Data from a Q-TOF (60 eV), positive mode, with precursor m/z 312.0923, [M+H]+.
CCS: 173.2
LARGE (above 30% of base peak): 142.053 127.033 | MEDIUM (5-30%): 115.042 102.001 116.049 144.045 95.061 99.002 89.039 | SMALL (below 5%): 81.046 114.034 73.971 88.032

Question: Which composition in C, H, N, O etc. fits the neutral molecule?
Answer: C15H13N5OS
Question: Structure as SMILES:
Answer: c1ccc2c(-c3nnc(SCCn4cccn4)o3)c[nH]c2c1
Question: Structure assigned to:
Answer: 3-(5-{[2-(1H-pyrazol-1-yl)ethyl]sulfanyl}-1,3,4-oxadiazol-2-yl)-1H-indole
